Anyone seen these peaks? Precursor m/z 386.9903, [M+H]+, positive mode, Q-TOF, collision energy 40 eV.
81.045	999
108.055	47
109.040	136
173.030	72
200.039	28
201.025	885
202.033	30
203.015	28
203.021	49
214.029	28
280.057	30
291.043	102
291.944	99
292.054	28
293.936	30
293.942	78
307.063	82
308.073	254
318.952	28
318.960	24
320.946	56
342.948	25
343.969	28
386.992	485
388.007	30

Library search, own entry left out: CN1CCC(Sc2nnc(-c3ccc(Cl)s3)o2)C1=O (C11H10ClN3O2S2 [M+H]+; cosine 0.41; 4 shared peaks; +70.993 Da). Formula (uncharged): C16H11BrN4OS. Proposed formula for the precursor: C16H12BrN4OS+. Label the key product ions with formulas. 308.073 C16H12N4OS+; 307.063 C16H11N4OS+; 81.045 C4H5N2+. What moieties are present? benzene ring, thiophene, imidazole, pyrimidine, aryl bromide. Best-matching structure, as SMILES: O=c1[nH]c(Cc2cnc[nH]2)nc2scc(-c3ccc(Br)cc3)c12.
